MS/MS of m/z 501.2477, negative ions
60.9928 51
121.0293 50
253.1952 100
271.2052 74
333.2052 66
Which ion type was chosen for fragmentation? [M+HCOO]-
Monoisotopic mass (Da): 456.2512
Give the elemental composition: C27H36O6
What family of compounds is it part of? Prenol lipids / Diterpenoids
How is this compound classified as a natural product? Terpenoids / Diterpenoids / Labdane diterpenoids
Proposed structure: C=C1C(O)C(OC(=O)c2ccccc2)C2C(C)(C(=O)O)CCCC2(C)C1CCC(C)=CCO
Literature-reported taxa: Scoparia dulcis
MS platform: Orbitrap ID-X
Which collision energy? NCE 15/20/60 merged
